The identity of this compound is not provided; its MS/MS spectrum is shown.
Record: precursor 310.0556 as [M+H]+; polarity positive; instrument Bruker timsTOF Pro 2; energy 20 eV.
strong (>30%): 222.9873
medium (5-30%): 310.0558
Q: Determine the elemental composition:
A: C13H16BrN3O
Q: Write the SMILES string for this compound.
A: C(C(=O)NC(C)C)N(C)c1ccc(C#N)cc1Br
Q: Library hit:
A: 2-[(2-bromo-4-cyanophenyl)(methyl)amino]-N-(propan-2-yl)acetamide
